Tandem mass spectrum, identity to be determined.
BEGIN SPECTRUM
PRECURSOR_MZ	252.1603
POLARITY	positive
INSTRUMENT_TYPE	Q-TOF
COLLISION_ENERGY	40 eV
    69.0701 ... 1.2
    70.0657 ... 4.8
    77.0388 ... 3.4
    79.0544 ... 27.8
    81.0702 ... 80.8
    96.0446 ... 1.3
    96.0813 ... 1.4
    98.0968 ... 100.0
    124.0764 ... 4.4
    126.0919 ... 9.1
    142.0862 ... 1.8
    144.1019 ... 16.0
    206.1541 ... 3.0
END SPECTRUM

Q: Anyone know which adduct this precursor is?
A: [M+H]+
Q: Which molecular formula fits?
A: C14H21NO3
Q: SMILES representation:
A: CC1(C(=O)O)CCCN(C(=O)C2CC=CCC2)C1
Q: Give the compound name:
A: 1-(cyclohex-3-ene-1-carbonyl)-3-methylpiperidine-3-carboxylic acid
